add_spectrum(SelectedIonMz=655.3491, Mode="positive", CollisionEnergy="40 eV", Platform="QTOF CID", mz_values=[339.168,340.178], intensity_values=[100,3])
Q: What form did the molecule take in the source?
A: [2M+Na]+
Q: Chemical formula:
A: C18H24N2O3
Q: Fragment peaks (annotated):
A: 339.168 C18H24N2NaO3+
